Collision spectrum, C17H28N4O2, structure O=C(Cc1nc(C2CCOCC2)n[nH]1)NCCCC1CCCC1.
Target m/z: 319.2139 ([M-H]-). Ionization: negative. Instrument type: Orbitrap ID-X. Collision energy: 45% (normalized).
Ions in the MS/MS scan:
166.0984 1000 | 136.0878 791 | 148.0879 170 | 319.2153 34 | 121.0642 34
